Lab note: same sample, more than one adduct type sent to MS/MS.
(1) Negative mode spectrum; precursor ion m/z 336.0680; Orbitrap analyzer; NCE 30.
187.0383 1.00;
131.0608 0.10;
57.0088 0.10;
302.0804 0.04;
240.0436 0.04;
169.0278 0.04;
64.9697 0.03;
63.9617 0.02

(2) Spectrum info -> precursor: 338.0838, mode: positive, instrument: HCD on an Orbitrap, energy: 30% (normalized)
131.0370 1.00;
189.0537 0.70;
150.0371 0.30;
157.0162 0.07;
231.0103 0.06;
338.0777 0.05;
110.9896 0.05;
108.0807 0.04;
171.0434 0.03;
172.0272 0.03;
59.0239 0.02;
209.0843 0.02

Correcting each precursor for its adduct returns 337.0753 from 336.0680 as [M-H]-; 337.0765 from 338.0838 as [M+H]+.
FORMULA	C14H16ClN5OS
FRAGMENTS	from the [M-H]- precursor, 187.0383 C6H8ClN4O-; 169.0278 C6H6ClN4-; 57.0088 CHN2O-
SMILES	Cc1ccc(NC(=S)NNC(=O)c2c(Cl)c(C)nn2C)cc1
